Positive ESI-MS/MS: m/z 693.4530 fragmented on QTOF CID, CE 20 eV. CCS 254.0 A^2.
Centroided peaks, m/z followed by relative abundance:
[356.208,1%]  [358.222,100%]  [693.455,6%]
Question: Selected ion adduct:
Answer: [2M+Na]+
Question: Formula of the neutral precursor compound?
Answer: C17H29N5O2
Question: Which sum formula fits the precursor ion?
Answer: C34H58N10NaO4+
Question: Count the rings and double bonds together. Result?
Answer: 6
